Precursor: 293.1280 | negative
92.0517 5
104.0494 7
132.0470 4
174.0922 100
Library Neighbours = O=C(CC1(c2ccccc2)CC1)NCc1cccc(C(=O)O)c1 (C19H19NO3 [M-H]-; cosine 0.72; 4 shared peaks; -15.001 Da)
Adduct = [M-H]-
Neutral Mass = 294.1368
Formula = C18H18N2O2
Fragments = 174.0922 C11H12NO-, 104.0494 C7H6N-, 92.0517 C6H6N-
Groups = amide; benzene ring
Smiles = O=C(NC(C(=O)Nc1ccccc1)c1ccccc1)C1CC1
Instrument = Bruker timsTOF Pro 2
Collision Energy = 40 eV
Ccs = 186.2
